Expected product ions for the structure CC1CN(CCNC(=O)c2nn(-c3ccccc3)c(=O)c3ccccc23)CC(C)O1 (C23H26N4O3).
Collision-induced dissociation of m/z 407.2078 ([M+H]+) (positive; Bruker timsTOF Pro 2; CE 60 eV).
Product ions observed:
292.1087 12
249.0662 11
248.0827 95
230.0724 6
221.0721 100
220.0808 5
219.0687 3
205.0768 36
202.0659 3
193.0726 12
192.0683 4
165.0708 21
142.1235 3
130.0300 41
129.0455 4
102.0346 10
93.0345 13
92.0506 65
77.0397 6
Ion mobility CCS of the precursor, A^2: 207.5
